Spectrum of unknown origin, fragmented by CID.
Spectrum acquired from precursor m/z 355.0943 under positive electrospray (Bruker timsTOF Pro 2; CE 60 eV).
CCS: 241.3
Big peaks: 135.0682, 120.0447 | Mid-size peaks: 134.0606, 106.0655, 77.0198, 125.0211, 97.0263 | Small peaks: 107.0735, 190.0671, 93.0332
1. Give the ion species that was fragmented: [M+NH4]+
2. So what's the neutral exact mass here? 337.0596
3. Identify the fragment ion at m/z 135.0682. C8H9NO+
4. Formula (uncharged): C13H14F3NO4S
5. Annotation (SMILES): CS(=O)(=O)c1ccc2c(c1)N(C(=O)CCC(F)(F)F)CCO2
